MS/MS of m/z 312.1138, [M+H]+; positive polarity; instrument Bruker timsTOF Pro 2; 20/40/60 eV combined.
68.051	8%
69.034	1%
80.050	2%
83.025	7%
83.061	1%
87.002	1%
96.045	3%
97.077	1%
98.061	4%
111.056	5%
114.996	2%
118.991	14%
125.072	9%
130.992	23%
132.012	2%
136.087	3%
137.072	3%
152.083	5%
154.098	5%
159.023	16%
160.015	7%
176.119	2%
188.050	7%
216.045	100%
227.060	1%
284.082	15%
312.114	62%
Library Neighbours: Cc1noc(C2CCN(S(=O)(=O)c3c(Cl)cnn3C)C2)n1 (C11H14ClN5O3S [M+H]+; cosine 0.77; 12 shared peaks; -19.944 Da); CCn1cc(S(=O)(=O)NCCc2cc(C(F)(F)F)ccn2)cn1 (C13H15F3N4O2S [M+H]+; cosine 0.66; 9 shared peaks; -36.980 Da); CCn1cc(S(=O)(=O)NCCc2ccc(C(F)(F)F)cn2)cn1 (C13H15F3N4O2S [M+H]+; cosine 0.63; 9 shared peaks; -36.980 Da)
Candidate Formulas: C19H18ClNO (-3.8 ppm), C12H17N5O3S (+4.2 ppm), C15H13F4N3 (+6.3 ppm), C13H10FN9 (+7.1 ppm), C16H19ClFNO2 (-7.4 ppm); 42 CHNOPSFCl formulas within 10 ppm
Formula: C12H17N5O3S
Precursor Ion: C12H18N5O3S+
Neutral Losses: C2H4 (ethylene) to 284.082
Rdbe: 7
Smiles: CCn1nccc1S(=O)(=O)N1CCC(c2nc(C)no2)C1
Name: 5-{1-[(1-ethyl-1H-pyrazol-5-yl)sulfonyl]pyrrolidin-3-yl}-3-methyl-1,2,4-oxadiazole
